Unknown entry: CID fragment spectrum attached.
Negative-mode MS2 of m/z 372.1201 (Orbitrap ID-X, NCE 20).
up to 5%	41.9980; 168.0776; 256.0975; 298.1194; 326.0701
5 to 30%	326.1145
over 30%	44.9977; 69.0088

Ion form [M+HCOO]-; neutral M computed as 372.1201 - 44.9982 = 327.1219.
Taking C17H17N3O4 from the 26 candidates at 5 ppm (0.0 ppm error, RDBE 11).
Main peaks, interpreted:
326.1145 C17H16N3O4-, loss of formic acid from the adduct (CH2O2)
256.0975 C15H14NO3-, loss of C3H4N2O3
69.0088 C2HN2O-, loss of C16H17NO5
Pretty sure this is 2-(1-benzofuran-3-yl)-N-[4-(1,2,4-oxadiazol-3-yl)oxan-4-yl]acetamide, C17H17N3O4, SMILES C1CC(NC(=O)Cc2coc3ccccc23)(c2ncon2)CCO1.
